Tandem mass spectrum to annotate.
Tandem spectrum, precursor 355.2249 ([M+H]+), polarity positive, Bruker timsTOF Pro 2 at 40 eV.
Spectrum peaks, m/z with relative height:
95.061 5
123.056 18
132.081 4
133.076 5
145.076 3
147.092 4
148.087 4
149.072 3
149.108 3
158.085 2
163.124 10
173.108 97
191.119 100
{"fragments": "191.119 C11H15N2O+; 173.108 C11H13N2+; 163.124 C10H15N2+; 147.092 C9H11N2+; 133.076 C8H9N2+; 132.081 C9H10N+; 123.056 C6H7N2O+; 95.061 C5H7N2+", "formula": "C19H26N6O", "rdbe": "10", "smiles": "Cn1cc(C(=O)N2CCCC2c2ccc(N)nn2)c(C2CCCCC2)n1"}
